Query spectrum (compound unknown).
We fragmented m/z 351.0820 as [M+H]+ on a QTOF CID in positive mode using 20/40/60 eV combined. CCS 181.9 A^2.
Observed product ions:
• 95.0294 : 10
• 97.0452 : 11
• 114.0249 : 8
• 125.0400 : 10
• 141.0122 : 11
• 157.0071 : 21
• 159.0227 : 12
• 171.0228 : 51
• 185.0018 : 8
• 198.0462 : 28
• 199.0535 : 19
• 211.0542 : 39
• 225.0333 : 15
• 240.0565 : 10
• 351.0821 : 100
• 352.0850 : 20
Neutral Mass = 350.0737
Precursor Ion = C16H16FN2O4S+
Fragments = 240.0565 C10H12N2O3S+, 225.0333 C9H9N2O3S+, 199.0535 C8H11N2O2S+, 157.0071 C5H5N2O2S+, 141.0122 C5H5N2OS+, 125.0400 C7H6FO+, 97.0452 C6H6F+, 95.0294 C6H4F+
Formula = C16H15FN2O4S
Rdbe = 10
Groups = ester; amide; benzene ring; thiazole; aryl fluoride
Smiles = C=CCOC(=O)c1sc(NC(=O)COc2ccccc2F)nc1C
